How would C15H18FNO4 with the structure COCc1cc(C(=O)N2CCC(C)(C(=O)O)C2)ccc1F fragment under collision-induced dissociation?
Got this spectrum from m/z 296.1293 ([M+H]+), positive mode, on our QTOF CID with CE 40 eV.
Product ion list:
167.0507  100 <C9H8FO2+>; 107.0293  42 <C7H4F+>; 137.0400  33 <C8H6FO+>; 109.0451  13 <C7H6F+>; 139.0556  11 <C8H8FO+>
